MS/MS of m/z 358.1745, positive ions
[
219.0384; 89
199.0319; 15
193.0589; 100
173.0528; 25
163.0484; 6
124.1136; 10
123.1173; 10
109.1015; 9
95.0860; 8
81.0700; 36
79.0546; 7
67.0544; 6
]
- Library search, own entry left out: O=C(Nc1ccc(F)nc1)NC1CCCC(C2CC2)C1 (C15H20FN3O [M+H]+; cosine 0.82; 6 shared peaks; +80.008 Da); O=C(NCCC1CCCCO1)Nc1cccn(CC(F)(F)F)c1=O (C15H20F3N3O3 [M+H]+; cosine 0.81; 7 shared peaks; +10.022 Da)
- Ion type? [M+H]+
- What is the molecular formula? C17H22F3N3O2
- Formula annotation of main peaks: 219.0384 C8H6F3N2O2+, 199.0319 C8H5F2N2O2+, 193.0589 C7H8F3N2O+, 124.1136 C8H14N+, 123.1173 C9H15+, 109.1015 C8H13+, 95.0860 C7H11+, 81.0700 C6H9+
- what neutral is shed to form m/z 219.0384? C9H17N
- Number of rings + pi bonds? 7
- 2D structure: C(n1cccc(NC(=O)N2CC3(CCC3)C2C(C)C)c1=O)C(F)(F)F
- Which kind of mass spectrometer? Bruker timsTOF Pro 2
- Energy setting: 40 eV
- Collision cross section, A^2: 182.1
